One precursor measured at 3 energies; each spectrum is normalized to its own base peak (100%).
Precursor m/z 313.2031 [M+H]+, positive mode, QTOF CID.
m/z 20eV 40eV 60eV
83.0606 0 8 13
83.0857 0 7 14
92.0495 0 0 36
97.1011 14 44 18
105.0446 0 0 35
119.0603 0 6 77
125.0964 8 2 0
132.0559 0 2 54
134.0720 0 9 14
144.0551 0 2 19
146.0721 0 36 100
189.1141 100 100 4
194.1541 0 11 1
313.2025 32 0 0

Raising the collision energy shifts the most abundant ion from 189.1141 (C10H13N4+) to 146.0721 (C8H8N3+).
{"fragments": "194.1541 C12H20NO+, 189.1141 C10H13N4+, 146.0721 C8H8N3+, 144.0551 C8H6N3+, 134.0720 C7H8N3+, 132.0559 C7H6N3+, 119.0603 C7H7N2+, 105.0446 C6H5N2+", "formula": "C18H24N4O", "smiles": "c1cc(C#N)ncc1N1CCN(C(=O)CC2CCCCC2)CC1"}
